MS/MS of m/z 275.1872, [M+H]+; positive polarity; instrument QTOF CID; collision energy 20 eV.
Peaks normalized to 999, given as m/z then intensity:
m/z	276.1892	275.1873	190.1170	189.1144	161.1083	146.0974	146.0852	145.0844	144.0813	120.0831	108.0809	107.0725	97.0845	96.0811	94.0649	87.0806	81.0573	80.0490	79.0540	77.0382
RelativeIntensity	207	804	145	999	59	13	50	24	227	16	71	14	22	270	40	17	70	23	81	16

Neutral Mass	274.1794
Precursor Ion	C15H23N4O+
Fragments	189.1144 C10H13N4+; 96.0811 C6H10N+; 81.0573 C5H7N+; 79.0540 C6H7+
Formula	C15H22N4O
Rdbe	7
Groups	alcohol, secondary amine, benzene ring
Smiles	C(CC)(NCc1cn(-c2ccccc2C)nn1)C(C)O
